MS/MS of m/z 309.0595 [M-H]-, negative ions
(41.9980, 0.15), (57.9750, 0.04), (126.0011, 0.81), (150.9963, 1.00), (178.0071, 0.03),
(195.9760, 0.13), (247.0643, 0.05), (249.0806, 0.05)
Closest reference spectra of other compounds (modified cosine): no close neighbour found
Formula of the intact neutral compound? C11H14N6OS2
Present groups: amide, thiophene
Which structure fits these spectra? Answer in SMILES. CCCCn1nnc(NC(=S)NC(=O)c2cccs2)n1
Instrument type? Orbitrap ID-X
Collision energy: NCE 20%
